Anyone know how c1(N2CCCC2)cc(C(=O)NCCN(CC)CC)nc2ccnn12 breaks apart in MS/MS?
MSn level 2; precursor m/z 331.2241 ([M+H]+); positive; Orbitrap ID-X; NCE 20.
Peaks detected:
- > 30 %: 258.135 / 331.223
- 5–30 %: 135.091 / 142.086
